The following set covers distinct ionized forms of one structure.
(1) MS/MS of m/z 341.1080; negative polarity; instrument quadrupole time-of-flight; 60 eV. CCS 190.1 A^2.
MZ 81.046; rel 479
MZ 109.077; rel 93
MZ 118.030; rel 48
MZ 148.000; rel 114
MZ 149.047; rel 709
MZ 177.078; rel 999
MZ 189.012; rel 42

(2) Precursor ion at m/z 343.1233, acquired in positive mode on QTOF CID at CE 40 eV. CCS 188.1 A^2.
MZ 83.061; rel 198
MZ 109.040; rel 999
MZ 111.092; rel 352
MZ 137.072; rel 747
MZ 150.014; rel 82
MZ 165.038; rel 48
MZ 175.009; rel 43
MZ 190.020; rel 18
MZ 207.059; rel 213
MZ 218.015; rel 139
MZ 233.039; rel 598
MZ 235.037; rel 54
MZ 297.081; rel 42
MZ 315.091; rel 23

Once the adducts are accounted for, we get 342.1153 from 341.1080 as [M-H]-, 342.1160 from 343.1233 as [M+H]+.
Deduce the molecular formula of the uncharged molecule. C17H18N4O2S. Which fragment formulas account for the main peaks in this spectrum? from the [M+H]+ precursor, 233.039 C11H9N2O2S+, 207.059 C10H11N2OS+, 137.072 C7H9N2O+, 111.092 C6H11N2+, 109.040 C5H5N2O+. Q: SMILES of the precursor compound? CCn1nc(C)cc1C(=O)Nc1nc(-c2ccc(OC)cc2)cs1.
